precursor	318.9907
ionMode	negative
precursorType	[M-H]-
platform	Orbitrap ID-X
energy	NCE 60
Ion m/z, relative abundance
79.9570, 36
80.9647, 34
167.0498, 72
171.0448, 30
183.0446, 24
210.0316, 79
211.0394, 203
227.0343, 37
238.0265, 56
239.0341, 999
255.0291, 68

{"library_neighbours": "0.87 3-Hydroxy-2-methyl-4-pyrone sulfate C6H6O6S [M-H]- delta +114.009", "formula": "C14H8O7S", "precursor_ion": "C14H7O7S-", "diagnostic_ions": "79.9570 = SO3 radical anion", "groups": "ketone; phenol; sulfonic acid; benzene ring", "smiles": "C1(=O)c2ccccc2C(=O)c2cc(S(=O)(=O)O)c(O)c(O)c21", "name": "3-Alizarinsulfonic acid"}
